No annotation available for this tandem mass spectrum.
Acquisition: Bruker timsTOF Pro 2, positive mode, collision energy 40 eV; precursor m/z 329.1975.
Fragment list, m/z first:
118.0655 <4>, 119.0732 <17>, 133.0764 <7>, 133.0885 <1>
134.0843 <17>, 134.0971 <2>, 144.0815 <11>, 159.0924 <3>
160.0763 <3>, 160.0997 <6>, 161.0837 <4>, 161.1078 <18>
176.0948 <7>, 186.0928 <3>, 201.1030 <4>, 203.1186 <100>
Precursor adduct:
[M+H]+
Provide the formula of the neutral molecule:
C18H24N4O2
Tentative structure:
CC(=O)N1CCc2cc(NC(C)c3nc(C(C)(C)C)no3)ccc21
